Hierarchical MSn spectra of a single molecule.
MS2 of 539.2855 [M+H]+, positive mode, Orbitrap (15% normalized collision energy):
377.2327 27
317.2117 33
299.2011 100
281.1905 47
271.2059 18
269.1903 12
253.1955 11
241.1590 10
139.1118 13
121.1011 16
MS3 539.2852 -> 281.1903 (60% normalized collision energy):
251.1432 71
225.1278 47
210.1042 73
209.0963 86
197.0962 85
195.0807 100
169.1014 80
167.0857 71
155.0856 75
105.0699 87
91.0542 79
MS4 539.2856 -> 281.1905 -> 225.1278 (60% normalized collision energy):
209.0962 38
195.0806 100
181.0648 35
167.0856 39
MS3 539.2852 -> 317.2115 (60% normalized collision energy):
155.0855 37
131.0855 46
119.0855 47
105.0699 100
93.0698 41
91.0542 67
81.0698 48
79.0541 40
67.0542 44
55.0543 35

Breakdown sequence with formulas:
C28H43O10+ -(C8H18O9)-> C20H25O+ -(C4H8)-> C16H17O+
C28H43O10+ -(C8H14O7)-> C20H29O3+
Molecular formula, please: C28H42O10
Which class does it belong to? Prenol lipids / Terpene glycosides
Suggested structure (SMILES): CC(=O)OC12CC(C)C(O)C1C=C(COC1OC(CO)C(O)C(O)C1O)CCC1C(C=C(C)C2=O)C1(C)C
